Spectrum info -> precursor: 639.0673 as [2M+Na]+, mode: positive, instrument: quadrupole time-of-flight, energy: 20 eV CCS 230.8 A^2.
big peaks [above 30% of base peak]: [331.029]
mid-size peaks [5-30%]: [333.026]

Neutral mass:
308.0386
From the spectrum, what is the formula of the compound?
C14H13ClN2O2S
